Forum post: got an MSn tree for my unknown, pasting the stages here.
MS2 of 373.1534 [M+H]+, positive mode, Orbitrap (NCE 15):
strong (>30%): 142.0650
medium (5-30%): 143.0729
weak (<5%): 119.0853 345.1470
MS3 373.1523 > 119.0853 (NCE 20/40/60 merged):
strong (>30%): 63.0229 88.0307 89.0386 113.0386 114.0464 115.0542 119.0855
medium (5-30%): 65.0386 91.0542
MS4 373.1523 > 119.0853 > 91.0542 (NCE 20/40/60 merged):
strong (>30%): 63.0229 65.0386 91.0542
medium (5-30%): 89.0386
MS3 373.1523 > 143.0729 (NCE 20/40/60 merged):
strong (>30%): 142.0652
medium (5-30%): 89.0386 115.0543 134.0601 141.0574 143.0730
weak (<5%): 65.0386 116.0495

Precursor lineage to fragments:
C19H17N8O+ -(C9H8N7O)-> C10H9N+
Predicted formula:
C19H16N8O
Class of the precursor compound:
Quinolines and derivatives
Candidate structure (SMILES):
OCCn1cc(-c2cnc3nnn(Cc4ccc5ncccc5c4)c3n2)cn1
